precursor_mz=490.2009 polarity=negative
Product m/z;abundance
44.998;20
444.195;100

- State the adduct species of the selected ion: [M+HCOO]-
- Formulas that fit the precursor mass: C17H32N7O3PS (+0.5 ppm), C23H31N3O4S (-1.9 ppm), C20H33Cl2N5O2 (+3.5 ppm), C15H32FN5O7S (+4.6 ppm); 72 CHNOPSFCl formulas within 5 ppm
- Which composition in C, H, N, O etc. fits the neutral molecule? C23H31N3O4S
- Loss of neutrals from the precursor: CH2O2 (formic acid from the adduct) to 444.195
- Translate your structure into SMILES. CC(C)C(=O)Nc1ccc(S(=O)(=O)NCCCN2CCOC(c3ccccc3)C2)cc1
- Which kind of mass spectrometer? Orbitrap ID-X
- Collision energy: NCE 20
